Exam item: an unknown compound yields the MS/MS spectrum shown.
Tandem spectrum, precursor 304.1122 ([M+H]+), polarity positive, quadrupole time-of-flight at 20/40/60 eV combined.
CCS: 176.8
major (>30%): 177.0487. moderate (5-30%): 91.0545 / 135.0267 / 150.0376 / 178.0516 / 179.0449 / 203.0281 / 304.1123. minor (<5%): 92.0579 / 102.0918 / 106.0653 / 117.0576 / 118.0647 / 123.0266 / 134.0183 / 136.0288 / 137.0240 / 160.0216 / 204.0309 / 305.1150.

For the [M+H]+ case the neutral comes to 304.1122 - 1.0073 = 303.1049 Da.
Of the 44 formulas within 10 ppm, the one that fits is C15H17N3O2S (+2.6 ppm, RDBE 9).
Interpreting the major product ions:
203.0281 C10H7N2OS+, loss of C5H11NO
177.0487 C9H9N2S+, loss of C6H9NO2
Which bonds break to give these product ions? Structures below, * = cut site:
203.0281 *C(=O)Nc1ncc(-c2ccccc2)s1
177.0487 *Nc1ncc(-c2ccccc2)s1
The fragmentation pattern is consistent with O=C(Nc1ncc(-c2ccccc2)s1)NC1CCOCC1, formula C15H17N3O2S.
